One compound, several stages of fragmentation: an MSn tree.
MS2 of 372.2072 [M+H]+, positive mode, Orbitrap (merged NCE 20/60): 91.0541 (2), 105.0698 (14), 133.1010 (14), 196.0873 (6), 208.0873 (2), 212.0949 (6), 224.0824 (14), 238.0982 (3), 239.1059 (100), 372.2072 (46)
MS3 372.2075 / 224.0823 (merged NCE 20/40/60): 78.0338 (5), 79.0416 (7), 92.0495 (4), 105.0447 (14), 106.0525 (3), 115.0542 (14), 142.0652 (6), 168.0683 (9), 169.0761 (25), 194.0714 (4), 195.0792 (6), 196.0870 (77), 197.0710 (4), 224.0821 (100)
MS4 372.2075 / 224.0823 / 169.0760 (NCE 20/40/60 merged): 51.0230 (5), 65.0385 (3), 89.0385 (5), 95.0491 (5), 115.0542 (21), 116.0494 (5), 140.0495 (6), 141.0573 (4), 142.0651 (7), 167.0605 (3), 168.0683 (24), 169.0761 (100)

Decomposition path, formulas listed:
C24H26N3O+, minus C11H16 gives C13H10N3O+, minus C2HNO gives C11H9N2+
What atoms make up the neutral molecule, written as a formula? C24H25N3O. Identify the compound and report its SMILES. COc1ccc(-n2cnc3cc(NCc4ccc(C(C)C)cc4)ccc32)cc1.
